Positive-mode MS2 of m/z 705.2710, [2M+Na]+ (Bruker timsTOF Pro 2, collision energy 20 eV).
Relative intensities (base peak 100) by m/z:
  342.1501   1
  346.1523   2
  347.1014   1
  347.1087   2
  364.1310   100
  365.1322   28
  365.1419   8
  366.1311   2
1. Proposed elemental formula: C15H23N3O4S
